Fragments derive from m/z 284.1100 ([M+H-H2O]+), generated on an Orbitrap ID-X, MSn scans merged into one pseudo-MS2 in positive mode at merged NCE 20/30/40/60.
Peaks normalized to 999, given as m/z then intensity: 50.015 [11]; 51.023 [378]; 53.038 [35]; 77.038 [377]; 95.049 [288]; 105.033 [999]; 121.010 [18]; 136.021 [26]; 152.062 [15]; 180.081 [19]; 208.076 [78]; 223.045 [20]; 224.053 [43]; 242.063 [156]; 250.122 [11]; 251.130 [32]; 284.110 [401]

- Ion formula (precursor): C17H18NOS+
- Any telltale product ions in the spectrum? 105.033 = benzoyl; 77.038 = phenyl
- Which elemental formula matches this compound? C17H19NO2S
- Functional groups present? ketone, alcohol, benzene ring, pyridine
- SMILES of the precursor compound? CC(C)n1cccc(C(O)CC(=O)c2ccccc2)c1=S
